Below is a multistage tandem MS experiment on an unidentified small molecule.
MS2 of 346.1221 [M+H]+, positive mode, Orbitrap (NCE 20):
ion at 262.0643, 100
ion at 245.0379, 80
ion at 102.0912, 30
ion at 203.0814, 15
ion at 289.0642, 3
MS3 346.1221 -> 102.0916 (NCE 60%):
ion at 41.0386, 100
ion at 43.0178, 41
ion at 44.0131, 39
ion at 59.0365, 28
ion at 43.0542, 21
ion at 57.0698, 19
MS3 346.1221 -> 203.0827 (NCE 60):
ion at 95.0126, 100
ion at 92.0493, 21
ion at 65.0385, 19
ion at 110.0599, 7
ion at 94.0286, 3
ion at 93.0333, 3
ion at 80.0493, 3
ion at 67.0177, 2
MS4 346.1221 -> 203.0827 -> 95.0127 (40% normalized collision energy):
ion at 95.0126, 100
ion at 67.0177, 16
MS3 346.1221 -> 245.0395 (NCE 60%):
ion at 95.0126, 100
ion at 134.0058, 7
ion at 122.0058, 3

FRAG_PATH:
C17H20N3O3S+ -(C12H8N2O2S)-> C5H12NO+
C17H20N3O3S+ -(C6H9NOS)-> C11H11N2O2+ -(C6H8N2)-> C5H3O2+
C17H20N3O3S+ -(C5H11NO)-> C12H9N2O2S+
{"formula": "C17H19N3O3S", "smiles": "CCCCC(=O)NC(=S)Nc1cccc(NC(=O)c2ccco2)c1"}
